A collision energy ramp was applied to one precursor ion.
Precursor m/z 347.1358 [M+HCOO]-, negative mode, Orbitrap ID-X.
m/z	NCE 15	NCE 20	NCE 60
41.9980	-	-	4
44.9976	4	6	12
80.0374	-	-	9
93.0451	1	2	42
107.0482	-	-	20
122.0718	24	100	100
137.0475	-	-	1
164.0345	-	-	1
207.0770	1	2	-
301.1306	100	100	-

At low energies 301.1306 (C15H17N4O3-) dominates the spectrum; 122.0718 (C6H8N3-) does so at high energies.
Fragments	301.1306 C15H17N4O3-; 122.0718 C6H8N3-; 107.0482 C5H5N3-; 93.0451 C5H5N2-
Formula	C15H18N4O3
Name	N-(3,4-DIMETHOXYPHENYL)-1H,4H,5H,6H,7H-IMIDAZO[4,5-C]PYRIDINE-5-CARBOXAMIDE
Smiles	COc1ccc(NC(=O)N2CCc3nc[nH]c3C2)cc1OC
